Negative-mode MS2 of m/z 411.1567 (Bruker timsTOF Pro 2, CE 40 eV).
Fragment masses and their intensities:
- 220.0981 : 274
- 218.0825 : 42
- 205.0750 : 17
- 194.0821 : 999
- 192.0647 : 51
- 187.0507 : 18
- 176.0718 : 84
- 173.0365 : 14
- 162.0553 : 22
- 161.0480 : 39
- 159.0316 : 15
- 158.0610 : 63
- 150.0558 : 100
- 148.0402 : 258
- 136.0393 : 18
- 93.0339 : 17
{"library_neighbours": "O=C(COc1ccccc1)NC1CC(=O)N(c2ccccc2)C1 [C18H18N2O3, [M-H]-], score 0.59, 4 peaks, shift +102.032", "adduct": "[M+HCOO]-", "neutral_mass": "366.1580", "formula": "C21H22N2O4", "smiles": "Cc1ccccc1-c1cnc(COc2cccc(C(=O)NCC(C)O)c2)o1"}
